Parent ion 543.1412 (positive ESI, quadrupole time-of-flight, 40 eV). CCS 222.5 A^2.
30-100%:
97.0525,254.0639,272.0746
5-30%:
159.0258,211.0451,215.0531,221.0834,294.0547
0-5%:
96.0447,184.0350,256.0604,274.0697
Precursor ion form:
[2M+H]+
Neutral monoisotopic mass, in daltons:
271.0667
What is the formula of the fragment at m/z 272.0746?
C15H14NO2S+
Which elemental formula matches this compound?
C15H13NO2S
Give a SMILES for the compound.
Cc1cnc(CS(=O)c2ccc3ccccc3c2)o1
